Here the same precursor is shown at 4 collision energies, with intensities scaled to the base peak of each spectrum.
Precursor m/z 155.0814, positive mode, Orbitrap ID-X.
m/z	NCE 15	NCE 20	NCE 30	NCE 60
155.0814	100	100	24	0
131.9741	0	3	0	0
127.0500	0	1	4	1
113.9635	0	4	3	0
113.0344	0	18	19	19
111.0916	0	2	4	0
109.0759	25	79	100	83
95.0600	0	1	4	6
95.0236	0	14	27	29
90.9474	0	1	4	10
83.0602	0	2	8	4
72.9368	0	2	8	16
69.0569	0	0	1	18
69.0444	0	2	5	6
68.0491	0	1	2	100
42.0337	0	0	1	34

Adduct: [M+H]+. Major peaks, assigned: 109.0759 C6H9N2+, 95.0236 C4H3N2O+. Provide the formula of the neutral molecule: C7H10N2O2. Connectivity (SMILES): Cc1nn(C)cc1CC(=O)O.
